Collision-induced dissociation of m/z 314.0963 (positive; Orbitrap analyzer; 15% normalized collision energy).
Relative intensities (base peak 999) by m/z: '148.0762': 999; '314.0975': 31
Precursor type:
[M+H]+
Give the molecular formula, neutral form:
C16H15N3O2S
Can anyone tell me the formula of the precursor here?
C16H16N3O2S+
Can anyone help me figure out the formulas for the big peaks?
148.0762 C9H10NO+
Identified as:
4-(DIMETHYLAMINO)-N-[3-(THIOPHEN-2-YL)-1,2-OXAZOL-5-YL]BENZAMIDE
Propose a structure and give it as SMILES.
CN(C)c1ccc(C(=O)Nc2cc(-c3cccs3)no2)cc1
